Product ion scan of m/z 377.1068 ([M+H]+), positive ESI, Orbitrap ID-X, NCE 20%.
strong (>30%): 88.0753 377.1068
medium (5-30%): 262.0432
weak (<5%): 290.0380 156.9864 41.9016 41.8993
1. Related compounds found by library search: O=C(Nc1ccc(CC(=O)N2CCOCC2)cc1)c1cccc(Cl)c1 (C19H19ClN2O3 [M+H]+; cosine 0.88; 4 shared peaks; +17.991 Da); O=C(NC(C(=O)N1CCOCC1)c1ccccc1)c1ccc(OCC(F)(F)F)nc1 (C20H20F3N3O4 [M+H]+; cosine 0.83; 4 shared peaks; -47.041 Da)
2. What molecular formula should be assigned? C19H18ClFN2O3
3. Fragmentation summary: 262.0432 C14H10ClFNO+; 88.0753 C4H10NO+
4. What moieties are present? amide, benzene ring, morpholine, aryl fluoride, aryl chloride
5. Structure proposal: O=C(Nc1ccc(CC(=O)N2CCOCC2)cc1)c1ccc(F)cc1Cl
